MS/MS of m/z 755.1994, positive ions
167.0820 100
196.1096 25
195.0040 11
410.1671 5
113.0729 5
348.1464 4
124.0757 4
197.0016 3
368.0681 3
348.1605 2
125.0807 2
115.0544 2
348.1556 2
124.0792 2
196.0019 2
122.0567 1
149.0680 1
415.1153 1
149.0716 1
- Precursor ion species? [2M+H]+
- Formula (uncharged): C18H20ClN3O2S
- Candidate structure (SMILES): C1C(=O)NCC12CCN(C(=O)NCc1sc3ccc(Cl)cc3c1C)C2
- Instrument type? Bruker timsTOF Pro 2
- CE: 60 eV
- CCS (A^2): 257.0
